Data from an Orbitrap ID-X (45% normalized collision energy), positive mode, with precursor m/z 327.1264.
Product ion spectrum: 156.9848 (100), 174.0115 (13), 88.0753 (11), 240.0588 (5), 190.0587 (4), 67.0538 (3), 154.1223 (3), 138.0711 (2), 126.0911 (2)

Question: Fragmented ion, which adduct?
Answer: [M+H]+
Question: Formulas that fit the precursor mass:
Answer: C16H20ClFN2O2 (-1.9 ppm), C8H17F2N8O2P (+3.4 ppm), C9H20ClFN8S (-4.0 ppm); 28 CHNOPSFCl formulas within 5 ppm
Question: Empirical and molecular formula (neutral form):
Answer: C16H20ClFN2O2
Question: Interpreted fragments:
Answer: 174.0115 C7H6ClFNO+; 156.9848 C7H3ClFO+; 88.0753 C4H10NO+
Question: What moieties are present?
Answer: amide; tertiary amine; benzene ring; morpholine; aryl fluoride; aryl chloride
Question: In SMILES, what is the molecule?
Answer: Fc1cccc(Cl)c1C(=O)NCC1(N2CCOCC2)CCC1
